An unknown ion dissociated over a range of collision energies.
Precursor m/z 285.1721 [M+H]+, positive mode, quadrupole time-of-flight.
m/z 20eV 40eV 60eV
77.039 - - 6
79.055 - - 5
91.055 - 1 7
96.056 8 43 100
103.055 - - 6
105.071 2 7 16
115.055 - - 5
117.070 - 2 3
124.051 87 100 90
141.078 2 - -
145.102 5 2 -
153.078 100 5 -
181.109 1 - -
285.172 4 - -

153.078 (C6H9N4O+) rules the low-energy spectrum, and 96.056 (C4H6N3+) rules the high-energy one.
Q: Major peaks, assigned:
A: 153.078 C6H9N4O+; 124.051 C5H6N3O+; 96.056 C4H6N3+
Q: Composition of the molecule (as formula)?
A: C16H20N4O
Q: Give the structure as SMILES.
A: Cc1n[nH]c(CC(=O)N2CC(C)(C)C2c2ccccc2)n1
